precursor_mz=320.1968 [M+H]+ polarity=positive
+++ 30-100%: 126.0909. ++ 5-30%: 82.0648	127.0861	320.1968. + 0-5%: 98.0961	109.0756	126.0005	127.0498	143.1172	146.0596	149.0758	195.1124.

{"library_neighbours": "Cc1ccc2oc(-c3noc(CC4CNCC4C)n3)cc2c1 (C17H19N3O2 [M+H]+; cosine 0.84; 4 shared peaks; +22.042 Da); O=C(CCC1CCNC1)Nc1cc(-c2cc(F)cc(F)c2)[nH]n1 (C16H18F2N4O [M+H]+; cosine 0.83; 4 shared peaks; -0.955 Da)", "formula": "C17H25N3O3", "fragments": "195.1124 C10H15N2O2+; 146.0596 C9H8NO+; 127.0861 C6H11N2O+; 126.0909 C7H12NO+; 82.0648 C5H8N+", "smiles": "COC(C)C(=O)Nc1cccc(NC(=O)CCC2CCNC2)c1", "instrument": "Orbitrap ID-X", "collision_energy": "30% (normalized)"}
